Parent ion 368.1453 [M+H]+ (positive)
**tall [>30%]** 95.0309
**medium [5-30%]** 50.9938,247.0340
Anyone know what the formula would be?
C17H17N7O3
Translate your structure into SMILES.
O=C(NCC(=O)N1CCC(c2nn[nH]n2)C1)c1cnc2ccccc2c1O
Instrument:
Bruker timsTOF Pro 2
CE:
60 eV
